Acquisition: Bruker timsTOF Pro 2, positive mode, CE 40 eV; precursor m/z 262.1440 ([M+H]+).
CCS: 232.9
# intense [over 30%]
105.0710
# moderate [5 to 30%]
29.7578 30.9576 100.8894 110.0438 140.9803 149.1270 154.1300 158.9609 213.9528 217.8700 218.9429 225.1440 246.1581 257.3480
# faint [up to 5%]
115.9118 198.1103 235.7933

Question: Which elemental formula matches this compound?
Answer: C15H19NO3
Question: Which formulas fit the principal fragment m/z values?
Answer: 105.0710 C8H9+
Question: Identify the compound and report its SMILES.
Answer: Cc1ccc(CC(=O)N(CC(=O)O)C2CCC2)cc1
